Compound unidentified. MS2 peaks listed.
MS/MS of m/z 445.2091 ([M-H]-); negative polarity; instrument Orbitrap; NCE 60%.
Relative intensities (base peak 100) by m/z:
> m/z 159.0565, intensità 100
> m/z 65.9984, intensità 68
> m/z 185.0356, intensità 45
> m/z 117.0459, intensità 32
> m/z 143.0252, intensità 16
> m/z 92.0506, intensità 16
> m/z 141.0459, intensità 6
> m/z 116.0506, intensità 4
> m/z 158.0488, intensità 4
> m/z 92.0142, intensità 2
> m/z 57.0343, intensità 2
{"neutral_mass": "446.2165", "precursor_ion": "C22H29N4O6-", "fragments": "185.0356 C10H5N2O2-, 159.0565 C9H7N2O-, 65.9984 C3NO-", "formula": "C22H30N4O6", "rdbe": "10", "class": "Benzene and substituted derivatives / Phenylcarbamic acid esters", "groups": "amide; carbamate; benzene ring", "smiles": "CC(C)(C)OC(=O)Nc1ccc(-c2cc(C(=O)NCCCCCCC(=O)NO)no2)cc1"}
